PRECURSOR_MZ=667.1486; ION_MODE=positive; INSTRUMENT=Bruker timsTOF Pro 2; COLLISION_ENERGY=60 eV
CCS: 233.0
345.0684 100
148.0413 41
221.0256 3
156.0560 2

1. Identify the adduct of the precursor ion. [2M+Na]+
2. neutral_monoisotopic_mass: 322.0787
3. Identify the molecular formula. C15H15FN2O3S
4. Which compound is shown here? N-(5-fluoropyridin-2-yl)-N,2-dimethyl-2,3-dihydro-1-benzofuran-7-sulfonamide
5. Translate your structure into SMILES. CC1Cc2cccc(S(=O)(=O)N(C)c3ccc(F)cn3)c2O1
